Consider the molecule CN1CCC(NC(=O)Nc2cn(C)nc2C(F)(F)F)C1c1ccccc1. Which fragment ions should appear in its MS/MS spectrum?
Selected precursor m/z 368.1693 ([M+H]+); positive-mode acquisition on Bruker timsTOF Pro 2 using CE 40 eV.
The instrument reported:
117.0708 : 113 | 120.0816 : 110 | 129.0702 : 112 C10H9+ | 134.0971 : 309 | 146.0970 : 77 C10H12N+
158.0971 : 82 | 160.1127 : 1000 | 177.1391 : 150 C11H17N2+
Ion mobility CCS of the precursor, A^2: 183.3
